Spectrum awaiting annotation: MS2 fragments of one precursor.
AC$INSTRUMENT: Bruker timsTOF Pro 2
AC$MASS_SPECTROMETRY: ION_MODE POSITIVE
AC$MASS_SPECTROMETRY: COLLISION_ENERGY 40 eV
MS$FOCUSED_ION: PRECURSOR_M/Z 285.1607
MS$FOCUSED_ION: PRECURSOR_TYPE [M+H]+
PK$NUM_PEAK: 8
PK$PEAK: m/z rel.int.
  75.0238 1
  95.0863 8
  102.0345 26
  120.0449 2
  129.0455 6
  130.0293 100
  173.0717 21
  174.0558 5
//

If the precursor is [M+H]+, then M = 285.1607 - 1.0073 = 284.1534 Da.
For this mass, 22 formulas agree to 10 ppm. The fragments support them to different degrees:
C10H20N8S +0.9 ppm, 20%
C17H20N2O2 +3.3 ppm, 99%
C10H17FN8O +8.8 ppm, 21%
Alternative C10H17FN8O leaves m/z 174.0558 unexplained; C17H20N2O2 annotates it as C10H8NO2+.
Looks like C17H20N2O2 is the answer: fragments fit, +3.3 ppm, RDBE 9.
Key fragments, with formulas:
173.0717 C10H9N2O+, loss of C7H12O
130.0293 C8H4NO+, loss of C9H17NO
129.0455 C8H5N2+, loss of C9H16O2
102.0345 C7H4N+, loss of C10H17NO2
95.0863 C7H11+, loss of C10H10N2O2
Output: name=3-{4-oxa-1-azaspiro[5.5]undecane-1-carbonyl}benzonitrile; formula=C17H20N2O2; smiles=c1c(C#N)cccc1C(=O)N1CCOCC12CCCCC2
